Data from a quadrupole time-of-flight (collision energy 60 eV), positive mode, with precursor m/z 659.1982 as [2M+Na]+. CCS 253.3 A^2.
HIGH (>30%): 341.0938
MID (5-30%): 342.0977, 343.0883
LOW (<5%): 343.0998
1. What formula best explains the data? C16H18N2O3S
